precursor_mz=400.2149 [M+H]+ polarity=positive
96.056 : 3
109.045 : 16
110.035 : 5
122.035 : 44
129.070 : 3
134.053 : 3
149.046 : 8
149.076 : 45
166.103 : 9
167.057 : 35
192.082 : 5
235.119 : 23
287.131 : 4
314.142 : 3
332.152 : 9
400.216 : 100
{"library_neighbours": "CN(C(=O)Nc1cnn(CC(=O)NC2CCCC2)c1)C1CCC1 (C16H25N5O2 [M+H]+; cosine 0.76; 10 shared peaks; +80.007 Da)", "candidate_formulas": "C21H26FN5O2 (+1.4 ppm), C20H31ClFN3O2 (-3.2 ppm), C17H34FNO6S (-3.7 ppm), C16H26F5N5O (+4.7 ppm), C16H33NO10 (-7.1 ppm); 60 CHNOPSFCl formulas within 10 ppm", "formula": "C21H26FN5O2", "rdbe": "11", "smiles": "O=C(Cn1cc(NC(=O)N2CCCC2c2ccc(F)cc2)cn1)NC1CCCC1", "instrument": "Bruker timsTOF Pro 2", "collision_energy": "20/40/60 eV combined", "ccs": "208.5"}
